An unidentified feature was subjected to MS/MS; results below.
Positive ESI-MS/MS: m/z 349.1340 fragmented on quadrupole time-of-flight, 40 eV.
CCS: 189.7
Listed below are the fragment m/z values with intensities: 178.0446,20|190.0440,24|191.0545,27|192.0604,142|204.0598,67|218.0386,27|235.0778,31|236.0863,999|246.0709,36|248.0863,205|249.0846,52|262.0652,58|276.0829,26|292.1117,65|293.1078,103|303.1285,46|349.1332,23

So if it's [M+H]+, the molecule itself is 349.1340 - 1.0073 = 348.1267 Da.
Accurate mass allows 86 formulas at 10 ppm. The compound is C16H20N4O3S (+3.2 ppm, 9 rings plus double bonds).
Fragment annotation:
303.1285 C15H19N4OS+, loss of CH2O2
293.1078 C13H17N4O2S+, loss of C3H4O
262.0652 C12H12N3O2S+, loss of morpholine (C4H9NO)
248.0863 C12H14N3OS+, loss of C4H7NO2
246.0709 C12H12N3OS+, loss of C4H9NO2
236.0863 C11H14N3OS+, loss of C5H7NO2
204.0598 C10H10N3S+, loss of C6H11NO3
192.0604 C9H10N3S+, loss of C7H11NO3
Which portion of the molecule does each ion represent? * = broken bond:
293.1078 *NCC(=O)Nc1ccc2nc(N3CCOCC3)sc2c1
236.0863 *Nc1ccc2nc(N3CCOCC3)sc2c1
Confirmed: O=C(CC)NCC(=O)Nc1ccc2nc(N3CCOCC3)sc2c1 (C16H20N4O3S).
A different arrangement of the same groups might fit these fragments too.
